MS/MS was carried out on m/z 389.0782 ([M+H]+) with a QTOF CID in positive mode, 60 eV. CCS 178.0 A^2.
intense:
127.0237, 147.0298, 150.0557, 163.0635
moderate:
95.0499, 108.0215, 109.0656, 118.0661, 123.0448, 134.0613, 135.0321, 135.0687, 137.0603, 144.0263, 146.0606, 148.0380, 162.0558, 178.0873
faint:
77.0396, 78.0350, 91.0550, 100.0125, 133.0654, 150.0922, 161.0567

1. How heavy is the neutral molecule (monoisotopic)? 388.0705
2. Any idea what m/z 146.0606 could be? C9H8NO+
3. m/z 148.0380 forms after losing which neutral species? C10H11NO4S
4. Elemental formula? C16H15F3N2O4S
5. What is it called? 6-methoxy-2-methyl-4-{[6-(trifluoromethyl)pyridin-3-yl]sulfonyl}-3,4-dihydro-2H-1,4-benzoxazine
6. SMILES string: COc1ccc2c(c1)N(S(=O)(=O)c1ccc(C(F)(F)F)nc1)CC(C)O2
